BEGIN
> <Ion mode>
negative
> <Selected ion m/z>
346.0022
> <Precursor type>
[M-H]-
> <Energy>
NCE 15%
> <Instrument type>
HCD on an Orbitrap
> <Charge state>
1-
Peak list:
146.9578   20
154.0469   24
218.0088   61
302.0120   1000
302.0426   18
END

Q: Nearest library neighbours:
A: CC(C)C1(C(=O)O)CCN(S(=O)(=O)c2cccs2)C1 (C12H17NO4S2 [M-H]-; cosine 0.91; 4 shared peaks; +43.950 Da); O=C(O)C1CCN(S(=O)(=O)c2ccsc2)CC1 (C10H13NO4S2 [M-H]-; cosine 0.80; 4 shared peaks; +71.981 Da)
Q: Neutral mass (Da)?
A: 347.0098
Q: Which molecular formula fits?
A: C13H11F2NO4S2
Q: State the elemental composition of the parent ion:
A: C13H10F2NO4S2-
Q: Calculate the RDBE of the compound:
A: 8
Q: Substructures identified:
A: carboxylic acid, sulfonamide, benzene ring, thiophene, aryl fluoride
Q: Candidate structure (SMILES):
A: CC(NS(=O)(=O)c1ccsc1C(=O)O)c1ccc(F)c(F)c1
